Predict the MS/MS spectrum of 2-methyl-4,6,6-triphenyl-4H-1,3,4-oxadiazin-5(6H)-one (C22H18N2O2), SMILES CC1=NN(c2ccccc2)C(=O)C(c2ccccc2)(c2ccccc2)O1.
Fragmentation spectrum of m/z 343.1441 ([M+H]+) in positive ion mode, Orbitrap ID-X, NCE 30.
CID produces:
mz,intensity
92.049,65
105.033,134
107.060,71
165.070,157
182.097,67
195.092,94
206.060,62
256.112,195
266.097,60
267.105,95
273.139,278
284.107,999
